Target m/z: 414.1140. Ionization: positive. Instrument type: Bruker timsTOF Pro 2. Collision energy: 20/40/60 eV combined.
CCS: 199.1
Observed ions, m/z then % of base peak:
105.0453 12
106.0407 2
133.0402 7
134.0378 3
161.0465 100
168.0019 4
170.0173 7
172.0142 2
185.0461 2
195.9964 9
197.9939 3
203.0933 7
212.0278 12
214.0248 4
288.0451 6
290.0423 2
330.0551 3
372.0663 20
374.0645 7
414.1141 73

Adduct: [M+H]+
Formula: C20H17ClFN5O2
Groups: amide; benzene ring; pyridine; pyrazole; aryl fluoride; aryl chloride
Smiles: Cc1onc(-c2c(F)cccc2Cl)c1C(=O)Nc1cnc2c(cnn2C(C)C)c1
